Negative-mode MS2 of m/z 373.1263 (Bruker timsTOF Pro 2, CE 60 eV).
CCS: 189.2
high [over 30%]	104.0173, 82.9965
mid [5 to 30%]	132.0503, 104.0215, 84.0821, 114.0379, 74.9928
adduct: [M+HCOO]-
formula: C15H24N2O2S2
precursor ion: C16H25N2O4S2-
smiles: CC(C)CC(NC(=O)NCC1(O)CCSC1)c1cccs1
name: 3-[(3-hydroxythiolan-3-yl)methyl]-1-[3-methyl-1-(thiophen-2-yl)butyl]urea
